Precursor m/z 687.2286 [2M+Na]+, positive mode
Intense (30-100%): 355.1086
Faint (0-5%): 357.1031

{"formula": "C17H20N2O3S", "fragments": "355.1086 C17H20N2NaO3S+", "instrument": "Bruker timsTOF Pro 2", "collision_energy": "20 eV", "ccs": "255.5"}
